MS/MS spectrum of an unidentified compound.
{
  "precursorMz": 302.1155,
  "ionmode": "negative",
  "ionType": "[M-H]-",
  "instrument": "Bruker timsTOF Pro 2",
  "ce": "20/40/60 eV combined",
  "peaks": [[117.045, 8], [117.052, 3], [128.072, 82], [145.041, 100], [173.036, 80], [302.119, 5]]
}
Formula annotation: C15H17N3O4
Write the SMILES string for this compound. O=C(O)C1CCCCN1C(=O)Cn1c(=O)[nH]c2ccccc21
